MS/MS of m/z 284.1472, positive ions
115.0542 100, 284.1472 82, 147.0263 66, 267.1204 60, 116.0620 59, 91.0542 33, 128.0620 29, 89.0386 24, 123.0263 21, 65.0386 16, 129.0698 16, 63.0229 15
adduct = [M+H]+
neutral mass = 283.1395
formula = C18H21NS
rdbe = 9
smiles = Cc1ccc(Sc2ccccc2C2CCNCC2)cc1
name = Tedatioxetine
instrument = Orbitrap ID-X, MSn scans merged into one pseudo-MS2
collision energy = stepped or merged NCE 20/30/40/45/60
